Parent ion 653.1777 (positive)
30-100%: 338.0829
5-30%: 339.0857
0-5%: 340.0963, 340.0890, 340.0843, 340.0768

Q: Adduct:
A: [2M+Na]+
Q: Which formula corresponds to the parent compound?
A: C14H18FNO4S
Q: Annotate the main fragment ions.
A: 338.0829 C14H18FNNaO4S+
Q: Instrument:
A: Bruker timsTOF Pro 2
Q: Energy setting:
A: 60 eV
Q: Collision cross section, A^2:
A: 237.3
